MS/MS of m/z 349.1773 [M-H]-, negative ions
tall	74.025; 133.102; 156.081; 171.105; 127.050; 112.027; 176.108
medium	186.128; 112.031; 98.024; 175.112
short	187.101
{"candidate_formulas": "C18H32ClFOS (-0.2 ppm), C18H26N2O5 (+1.2 ppm), C16H31O6P (-3.6 ppm), C21H28ClFO (+9.4 ppm); 44 CHNOPSFCl formulas within 10 ppm", "formula": "C18H26N2O5", "fragments": "186.128 C13H16N-; 176.108 C11H14NO-; 171.105 C12H13N-; 156.081 C11H10N-; 133.102 C10H13-; 127.050 C5H7N2O2-; 112.027 C4H4N2O2-; 74.025 C2H4NO2-", "smiles": "CC(C)(C)c1ccc(C(=O)NC(C)C(=O)NC(C(=O)O)C(C)O)cc1", "instrument": "Bruker timsTOF Pro 2", "collision_energy": "60 eV", "ccs": "196.3"}
